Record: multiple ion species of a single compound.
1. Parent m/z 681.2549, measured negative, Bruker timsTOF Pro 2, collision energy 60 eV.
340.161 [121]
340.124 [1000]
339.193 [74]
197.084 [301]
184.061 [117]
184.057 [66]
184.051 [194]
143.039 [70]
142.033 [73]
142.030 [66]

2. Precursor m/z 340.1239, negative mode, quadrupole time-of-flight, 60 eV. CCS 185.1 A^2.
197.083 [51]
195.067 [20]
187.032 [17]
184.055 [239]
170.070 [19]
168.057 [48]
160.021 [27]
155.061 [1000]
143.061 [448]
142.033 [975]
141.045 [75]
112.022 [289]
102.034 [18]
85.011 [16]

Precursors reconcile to 341.1311 from 681.2549 as [2M-H]-, 341.1312 from 340.1239 as [M-H]-.
{"formula": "C17H19N5OS", "fragments": "from the [M-H]- precursor, 184.055 C7H10N3OS-; 155.061 C10H7N2-; 143.061 C9H7N2-; 141.045 C9H5N2-", "smiles": "c1ccc(-c2ncc[nH]2)c(CNc2nc(C3CCOCC3)ns2)c1"}
